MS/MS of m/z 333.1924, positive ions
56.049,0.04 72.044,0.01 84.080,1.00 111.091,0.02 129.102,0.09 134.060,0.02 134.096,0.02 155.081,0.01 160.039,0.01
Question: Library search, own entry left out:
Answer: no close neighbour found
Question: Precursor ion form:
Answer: [M+H]+
Question: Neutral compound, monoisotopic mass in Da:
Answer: 332.1848
Question: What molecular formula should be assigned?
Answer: C17H24N4O3
Question: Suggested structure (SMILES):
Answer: CN(C)C(=O)c1ccc(CNC(=O)NC2CCCCNC2=O)cc1
Question: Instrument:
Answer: Orbitrap ID-X
Question: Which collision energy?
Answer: 60% (normalized)
